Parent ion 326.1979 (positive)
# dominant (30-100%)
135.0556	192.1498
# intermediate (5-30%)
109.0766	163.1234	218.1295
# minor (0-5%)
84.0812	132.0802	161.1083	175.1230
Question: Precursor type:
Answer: [M+H]+
Question: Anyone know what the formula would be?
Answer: C18H23N5O
Question: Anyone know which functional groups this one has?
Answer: tertiary amine; urea; pyridine; pyrrolidine
Question: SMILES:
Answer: c1cnc(C)cc1NC(=O)NCC1CCN(C)C1c1cccnc1
Question: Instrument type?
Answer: Bruker timsTOF Pro 2
Question: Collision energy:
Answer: 20 eV
Question: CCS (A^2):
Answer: 178.1
